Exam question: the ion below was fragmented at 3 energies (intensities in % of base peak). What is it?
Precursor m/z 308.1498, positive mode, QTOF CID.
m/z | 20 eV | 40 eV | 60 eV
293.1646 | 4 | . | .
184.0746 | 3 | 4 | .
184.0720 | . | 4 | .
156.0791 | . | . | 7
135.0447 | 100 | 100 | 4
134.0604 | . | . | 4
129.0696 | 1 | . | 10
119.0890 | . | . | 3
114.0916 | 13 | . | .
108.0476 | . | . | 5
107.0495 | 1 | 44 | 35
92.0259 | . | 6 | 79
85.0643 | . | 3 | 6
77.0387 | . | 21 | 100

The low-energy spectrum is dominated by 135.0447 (C8H7O2+), the high-energy spectrum by 77.0387 (C6H5+).
Question: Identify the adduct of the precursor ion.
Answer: [M+H]+
Question: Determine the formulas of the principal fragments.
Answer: 135.0447 C8H7O2+, 114.0916 C6H12NO+, 107.0495 C7H7O+, 92.0259 C6H4O+, 77.0387 C6H5+
Question: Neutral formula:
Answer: C16H21NO5
Question: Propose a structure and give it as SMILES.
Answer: COc1cccc(C(=O)N(CCC(=O)O)C2CCOCC2)c1
